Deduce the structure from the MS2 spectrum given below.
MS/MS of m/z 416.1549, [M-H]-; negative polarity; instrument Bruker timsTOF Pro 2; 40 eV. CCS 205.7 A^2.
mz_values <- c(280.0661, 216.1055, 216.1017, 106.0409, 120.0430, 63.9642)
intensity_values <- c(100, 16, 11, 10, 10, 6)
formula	C22H27NO5S
smiles	COc1ccc(CC(NC(=O)CC2CCS(=O)(=O)C2)c2ccc(OC)cc2)cc1
